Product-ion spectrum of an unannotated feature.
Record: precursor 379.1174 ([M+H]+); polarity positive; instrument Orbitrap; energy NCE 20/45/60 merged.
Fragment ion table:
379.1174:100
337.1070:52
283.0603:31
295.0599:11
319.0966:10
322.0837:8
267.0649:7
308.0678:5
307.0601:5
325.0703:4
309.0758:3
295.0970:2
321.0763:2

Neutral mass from [M+H]+: 379.1174 - 1.0073 = 378.1101 Da.
5 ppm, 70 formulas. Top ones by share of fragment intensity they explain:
C20H20F2O3S 0.0 ppm, 100%
C14H19F5O6 -0.1 ppm, 100%
C12H16F2N6O6 +0.5 ppm, 100%
C22H18O6 -0.6 ppm, 100%
Result: C22H18O6 (-0.6 ppm, RDBE 14). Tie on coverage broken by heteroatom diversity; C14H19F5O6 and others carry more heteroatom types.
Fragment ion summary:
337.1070 C20H17O5+, loss of ketene (C2H2O)
322.0837 C19H14O5+, loss of C3H5O
319.0966 C20H15O4+, loss of acetic acid (C2H4O2)
308.0678 C18H12O5+, loss of C4H7O
295.0599 C17H11O5+, loss of C5H8O
283.0603 C16H11O5+, loss of C6H8O
267.0649 C16H11O4+, loss of C6H8O2
Product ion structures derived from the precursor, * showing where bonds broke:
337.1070 *Oc1ccc(-c2coc3cc4c(c(O)c3c2=O)C=CC(C)(C)O4)cc1
319.0966 *c1ccc(-c2coc3cc4c(c(O)c3c2=O)C=CC(C)(C)O4)cc1
295.0599 *c1cc2occ(-c3ccc(OC(C)=O)cc3)c(=O)c2c(O)c1*
Hit: Alpinumisoflavone acetate, C22H18O6, CC(=O)Oc1ccc(-c2coc3cc4c(c(O)c3c2=O)C=CC(C)(C)O4)cc1
Based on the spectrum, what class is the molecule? Phenylpropanoids and polyketides / Isoflavonoids
